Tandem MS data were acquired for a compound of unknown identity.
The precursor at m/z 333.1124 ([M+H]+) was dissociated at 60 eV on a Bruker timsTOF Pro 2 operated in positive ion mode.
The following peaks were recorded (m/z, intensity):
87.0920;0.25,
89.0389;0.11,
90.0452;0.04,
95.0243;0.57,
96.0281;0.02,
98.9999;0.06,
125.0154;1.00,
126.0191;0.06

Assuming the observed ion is [M+H]+, M is 333.1124 - 1.0073 = 332.1051 Da.
Accurate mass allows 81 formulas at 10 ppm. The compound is C16H17ClN4O2 (+3.4 ppm, 10 rings plus double bonds).
Fragment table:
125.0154 C7H6Cl+, loss of C9H12N4O2; chlorobenzyl
95.0243 C4H3N2O+, loss of C12H15ClN2O
89.0389 C7H5+, loss of C9H13ClN4O2
87.0920 C4H11N2+, loss of C12H7ClN2O2
Portions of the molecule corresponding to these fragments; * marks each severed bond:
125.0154 *Cc1ccccc1Cl
95.0243 *C(=O)c1cn[nH]c1
89.0389 *Cc1ccccc1*
87.0920 *N1CCN(*)CC1
We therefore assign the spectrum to O=C(Cc1ccccc1Cl)N1CCN(C(=O)c2cn[nH]c2)CC1, a compound of formula C16H17ClN4O2.
